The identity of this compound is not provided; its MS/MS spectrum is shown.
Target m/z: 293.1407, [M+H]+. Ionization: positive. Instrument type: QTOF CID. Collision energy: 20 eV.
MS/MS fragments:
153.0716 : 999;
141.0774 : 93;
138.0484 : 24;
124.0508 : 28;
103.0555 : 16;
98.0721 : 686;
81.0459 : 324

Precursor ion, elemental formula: C14H18FN4O2+
Fragment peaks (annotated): 153.0716 C9H10FO+, 141.0774 C5H9N4O+, 98.0721 C4H8N3+
Looking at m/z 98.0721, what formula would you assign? C4H8N3+
Assign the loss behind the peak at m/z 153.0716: C5H8N4O
Formula: C14H17FN4O2
RDBE: 8
Output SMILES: COc1ccc(F)cc1C(C)NC(=O)NCc1cc[nH]n1
Known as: 1-[1-(5-fluoro-2-methoxyphenyl)ethyl]-3-[(1H-pyrazol-3-yl)methyl]urea
